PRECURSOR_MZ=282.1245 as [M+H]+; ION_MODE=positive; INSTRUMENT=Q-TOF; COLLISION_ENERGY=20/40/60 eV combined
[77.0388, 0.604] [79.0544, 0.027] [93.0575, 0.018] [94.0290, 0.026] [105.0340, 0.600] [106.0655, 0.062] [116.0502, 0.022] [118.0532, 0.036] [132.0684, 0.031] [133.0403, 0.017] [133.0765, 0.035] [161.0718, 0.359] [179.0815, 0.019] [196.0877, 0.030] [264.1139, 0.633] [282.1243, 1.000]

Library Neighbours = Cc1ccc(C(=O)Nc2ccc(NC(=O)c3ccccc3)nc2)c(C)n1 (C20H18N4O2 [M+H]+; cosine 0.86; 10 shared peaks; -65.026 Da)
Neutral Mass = 281.1164
Formula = C16H15N3O2
Fragments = 264.1139 C16H14N3O+, 161.0718 C9H9N2O+, 118.0532 C7H6N2+, 105.0340 C7H5O+, 77.0388 C6H5+
Smiles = O=C(Nc1ccc(NC(=O)C2CC2)cn1)c1ccccc1
Name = N-(5-cyclopropaneamidopyridin-2-yl)benzamide
